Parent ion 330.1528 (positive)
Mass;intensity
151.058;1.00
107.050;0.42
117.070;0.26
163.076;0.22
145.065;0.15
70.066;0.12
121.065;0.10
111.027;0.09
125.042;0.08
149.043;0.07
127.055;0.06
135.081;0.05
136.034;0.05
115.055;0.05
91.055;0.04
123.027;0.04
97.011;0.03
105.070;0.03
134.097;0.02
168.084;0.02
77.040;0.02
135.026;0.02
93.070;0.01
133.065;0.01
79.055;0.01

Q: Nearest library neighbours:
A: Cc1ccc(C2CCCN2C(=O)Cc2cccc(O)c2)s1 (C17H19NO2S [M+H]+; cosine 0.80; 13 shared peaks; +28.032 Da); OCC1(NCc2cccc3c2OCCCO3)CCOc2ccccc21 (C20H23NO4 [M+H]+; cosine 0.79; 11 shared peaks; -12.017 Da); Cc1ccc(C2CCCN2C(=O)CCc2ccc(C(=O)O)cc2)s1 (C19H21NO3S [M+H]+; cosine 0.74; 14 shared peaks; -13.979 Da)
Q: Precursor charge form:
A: [M+H]+
Q: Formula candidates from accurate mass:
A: C19H23NO2S (+1.7 ppm), C10H24ClN5O5 (-3.3 ppm), C14H23F4NOS (+5.7 ppm), C11H20ClN9O (-7.3 ppm), C12H24FNO8 (-9.3 ppm); 45 CHNOPSFCl formulas within 10 ppm
Q: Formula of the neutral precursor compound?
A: C19H23NO2S
Q: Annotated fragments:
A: 163.076 C10H11O2+; 151.058 C9H11S+; 145.065 C10H9O+; 117.070 C9H9+; 107.050 C7H7O+
Q: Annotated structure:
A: Cc1ccc(C2CCCN2C(=O)CCCc2ccc(O)cc2)s1
Q: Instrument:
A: Bruker timsTOF Pro 2
Q: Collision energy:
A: 40 eV
Q: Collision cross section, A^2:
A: 178.3
